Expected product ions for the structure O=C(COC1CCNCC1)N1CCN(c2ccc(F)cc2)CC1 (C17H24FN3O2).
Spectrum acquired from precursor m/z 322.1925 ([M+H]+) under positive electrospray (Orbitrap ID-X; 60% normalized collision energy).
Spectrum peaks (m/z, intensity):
strong (> 30 %): 55.0539 [C4H7+],56.0492 [C3H6N+],84.0803 [C5H10N+]
medium (5–30 %): 42.0337 [C2H4N+],67.0538 [C5H7+],138.0709 [C8H9FN+],181.1132 [C10H14FN2+],196.0764
weak (≤ 5 %): 53.0383 [C4H5+],57.0696 [C4H9+],82.0647 [C5H8N+],128.0700 [C6H10NO2+]
